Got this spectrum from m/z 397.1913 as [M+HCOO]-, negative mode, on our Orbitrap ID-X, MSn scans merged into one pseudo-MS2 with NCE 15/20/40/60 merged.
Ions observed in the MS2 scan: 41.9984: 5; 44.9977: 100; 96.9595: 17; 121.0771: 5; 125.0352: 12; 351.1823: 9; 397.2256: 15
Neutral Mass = 352.1933
Formula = C17H28N4O2S
Fragments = 125.0352 C5H5N2O2-, 96.9595 HO4S-, 41.9984 CNO-
Diagnostic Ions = 41.9984 = cyanate
Rdbe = 6
Smiles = CN(C)C(=O)C(C)NC(=O)NCC1CCN(Cc2cccs2)CC1
